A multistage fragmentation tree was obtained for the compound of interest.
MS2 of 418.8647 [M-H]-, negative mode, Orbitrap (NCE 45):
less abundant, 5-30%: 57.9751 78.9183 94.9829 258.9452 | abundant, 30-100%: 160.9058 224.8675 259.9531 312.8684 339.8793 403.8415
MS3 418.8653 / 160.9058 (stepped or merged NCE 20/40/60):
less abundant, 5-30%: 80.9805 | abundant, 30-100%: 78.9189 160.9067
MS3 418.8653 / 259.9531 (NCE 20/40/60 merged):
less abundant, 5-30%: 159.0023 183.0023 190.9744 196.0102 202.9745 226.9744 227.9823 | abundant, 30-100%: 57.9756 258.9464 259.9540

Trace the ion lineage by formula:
C12H8BrN2O2S4-, minus C8H6N2O2S3 gives C4H2BrS-
C12H8BrN2O2S4-, minus CH4BrO2S gives C11H4N2S3-
1. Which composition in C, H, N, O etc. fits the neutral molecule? C12H9BrN2O2S4
2. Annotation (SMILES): CSc1nc2ccc(NS(=O)(=O)c3ccc(Br)s3)cc2s1
3. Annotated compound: Cyto6H6
